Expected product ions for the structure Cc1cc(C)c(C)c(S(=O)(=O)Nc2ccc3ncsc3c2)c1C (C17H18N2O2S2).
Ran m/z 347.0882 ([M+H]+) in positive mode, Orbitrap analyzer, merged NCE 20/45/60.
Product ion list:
MZ=123.0135|INT=16
MZ=149.0167|INT=6 "C7H5N2S+"
MZ=150.0245|INT=100 "C7H6N2S+"
MZ=347.0883|INT=67 "C17H19N2O2S2+"
